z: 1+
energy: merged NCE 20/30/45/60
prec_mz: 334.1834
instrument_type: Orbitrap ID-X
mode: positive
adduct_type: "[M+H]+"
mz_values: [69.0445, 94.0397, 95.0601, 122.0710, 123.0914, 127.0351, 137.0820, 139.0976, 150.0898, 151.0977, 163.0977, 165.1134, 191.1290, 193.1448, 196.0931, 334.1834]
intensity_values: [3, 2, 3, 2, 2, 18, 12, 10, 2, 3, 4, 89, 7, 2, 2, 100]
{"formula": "C17H21F2N5", "smiles": "CCNc1ccnc(N2CCN(Cc3ccc(F)c(F)c3)CC2)n1"}
